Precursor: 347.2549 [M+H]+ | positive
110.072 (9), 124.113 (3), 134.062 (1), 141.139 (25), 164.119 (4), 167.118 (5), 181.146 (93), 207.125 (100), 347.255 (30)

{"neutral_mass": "346.2481", "candidate_formulas": "C18H38N2S2 (-0.1 ppm), C23H32F2 (+1.2 ppm), C18H30N6O (-1.4 ppm), C20H33F3O (-2.1 ppm), C21H34N2S (+9.7 ppm); 14 CHNOPSFCl formulas within 10 ppm", "formula": "C18H30N6O", "precursor_ion": "C18H31N6O+", "smiles": "C1CCc2nnc(C(NC(=O)NC3CCN(C4CC4)CC3)C(C)C)n21", "name": "1-(1-cyclopropylpiperidin-4-yl)-3-(2-methyl-1-{5H,6H,7H-pyrrolo[2,1-c][1,2,4]triazol-3-yl}propyl)urea", "instrument": "Bruker timsTOF Pro 2", "collision_energy": "20 eV", "ccs": "187.1"}
